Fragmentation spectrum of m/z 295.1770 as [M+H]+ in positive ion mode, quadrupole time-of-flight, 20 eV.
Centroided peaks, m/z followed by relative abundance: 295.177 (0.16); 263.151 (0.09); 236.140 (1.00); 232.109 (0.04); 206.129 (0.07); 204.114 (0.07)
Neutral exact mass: 294.1692. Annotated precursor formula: C14H23N4O3+. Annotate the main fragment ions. 263.151 C13H19N4O2+; 236.140 C12H18N3O2+; 204.114 C11H14N3O+. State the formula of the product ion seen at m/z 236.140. C12H18N3O2+. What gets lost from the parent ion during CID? CH4O (methanol) to 263.151. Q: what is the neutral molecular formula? C14H22N4O3. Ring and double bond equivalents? 6. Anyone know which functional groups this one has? amide; methoxy; tertiary amine; pyrrolidine; pyrimidine. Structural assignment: n1ccc(CN2CCCC2(COC)C(=O)NC)nc1OC.
